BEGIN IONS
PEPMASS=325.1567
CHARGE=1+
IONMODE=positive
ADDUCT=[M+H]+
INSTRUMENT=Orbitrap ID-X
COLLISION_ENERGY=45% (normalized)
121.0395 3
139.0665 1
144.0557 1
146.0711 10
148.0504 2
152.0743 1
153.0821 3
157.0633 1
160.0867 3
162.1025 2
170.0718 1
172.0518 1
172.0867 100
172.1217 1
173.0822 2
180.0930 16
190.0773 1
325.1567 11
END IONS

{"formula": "C17H17FN6", "smiles": "N#Cc1cccc(N2CCN(c3ncnc(C4CC4)c3F)CC2)n1"}
